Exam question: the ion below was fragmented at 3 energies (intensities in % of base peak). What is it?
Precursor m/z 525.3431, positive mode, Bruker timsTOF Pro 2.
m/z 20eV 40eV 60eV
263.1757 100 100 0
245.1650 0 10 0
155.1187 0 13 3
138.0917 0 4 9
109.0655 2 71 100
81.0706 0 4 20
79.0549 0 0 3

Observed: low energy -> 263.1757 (C15H23N2O2+) base peak; high energy -> 109.0655 (C7H9O+) base peak.
ADDUCT	[2M+H]+
FORMULA	C15H22N2O2
SMILES	O=C1CCC(NC(=O)C2C3CCCC32)C2(CCC2)N1
